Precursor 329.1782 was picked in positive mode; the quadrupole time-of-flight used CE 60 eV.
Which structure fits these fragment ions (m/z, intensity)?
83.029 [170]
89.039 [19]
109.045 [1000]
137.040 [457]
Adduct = [M+H]+
Formula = C18H21FN4O
Smiles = Cc1cc(C(=O)N2CCCC(c3nncn3C3CC3)C2)ccc1F
